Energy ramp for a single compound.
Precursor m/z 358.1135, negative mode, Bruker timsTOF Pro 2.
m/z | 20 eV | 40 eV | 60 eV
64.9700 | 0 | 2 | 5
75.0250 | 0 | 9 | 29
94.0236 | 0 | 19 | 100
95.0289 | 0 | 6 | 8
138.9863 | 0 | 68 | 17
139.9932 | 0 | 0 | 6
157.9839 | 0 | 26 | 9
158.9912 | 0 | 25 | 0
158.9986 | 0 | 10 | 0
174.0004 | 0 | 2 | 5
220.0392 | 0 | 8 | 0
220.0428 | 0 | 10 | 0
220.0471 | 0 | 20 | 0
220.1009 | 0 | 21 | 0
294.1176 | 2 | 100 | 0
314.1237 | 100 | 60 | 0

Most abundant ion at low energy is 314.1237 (C15H21FNO3S-); at high energy it is 94.0236 (C6H3F-).
ADDUCT	[M-H]-
FRAGMENTS	314.1237 C15H21FNO3S-, 220.1009 C9H18NO3S-, 157.9839 C6H3FO2S-, 138.9863 C6H3O2S-, 94.0236 C6H3F-
FORMULA	C16H22FNO5S
SMILES	CC(C)COC1CCN(S(=O)(=O)c2ccc(C(=O)O)c(F)c2)CC1
NAME	2-fluoro-4-{[4-(2-methylpropoxy)piperidin-1-yl]sulfonyl}benzoic acid
